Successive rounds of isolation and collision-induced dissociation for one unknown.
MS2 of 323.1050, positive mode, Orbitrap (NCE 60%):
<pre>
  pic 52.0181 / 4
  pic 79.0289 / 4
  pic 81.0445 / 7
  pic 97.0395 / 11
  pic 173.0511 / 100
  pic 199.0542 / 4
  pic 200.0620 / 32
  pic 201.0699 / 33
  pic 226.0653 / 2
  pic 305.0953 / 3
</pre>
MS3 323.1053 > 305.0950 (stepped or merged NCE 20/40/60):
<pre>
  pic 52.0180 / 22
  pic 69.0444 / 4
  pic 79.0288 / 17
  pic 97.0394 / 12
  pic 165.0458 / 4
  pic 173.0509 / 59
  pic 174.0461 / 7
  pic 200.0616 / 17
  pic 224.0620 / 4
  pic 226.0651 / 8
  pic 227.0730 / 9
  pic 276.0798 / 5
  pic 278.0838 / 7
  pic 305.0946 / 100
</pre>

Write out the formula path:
C16H12FN6O+ -(H2O)-> C16H10FN6+
Adduct	[M+H]+
Formula	C16H11FN6O
Class	Benzodiazines
Smiles	O=C(NNc1nc2cc(F)ccc2n2cccc12)c1cnccn1
